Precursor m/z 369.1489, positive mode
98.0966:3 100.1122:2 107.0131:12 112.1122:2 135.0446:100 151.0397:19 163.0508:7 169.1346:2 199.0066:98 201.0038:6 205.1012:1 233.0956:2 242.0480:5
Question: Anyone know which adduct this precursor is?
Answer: [M+H]+
Question: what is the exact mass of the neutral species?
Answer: 368.1406
Question: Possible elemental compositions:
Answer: C16H30FO2PS2 (+2.0 ppm), C17H24N2O5S (+2.8 ppm), C10H18F6N6O2 (+5.7 ppm), C18H25FN2OS2 (+6.5 ppm); 94 CHNOPSFCl formulas within 10 ppm
Question: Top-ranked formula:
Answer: C17H24N2O5S
Question: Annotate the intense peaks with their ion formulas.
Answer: 242.0480 C10H12NO4S+; 199.0066 C8H7O4S+; 135.0446 C8H7O2+; 107.0131 C6H3O2+; 98.0966 C6H12N+
Question: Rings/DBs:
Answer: 7
Question: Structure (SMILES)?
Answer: CC1CCCN(C(=O)CN(C)S(=O)(=O)c2ccc3c(c2)OCCO3)C1
Question: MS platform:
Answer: Bruker timsTOF Pro 2
Question: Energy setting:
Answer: 40 eV
Question: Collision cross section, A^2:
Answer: 187.1
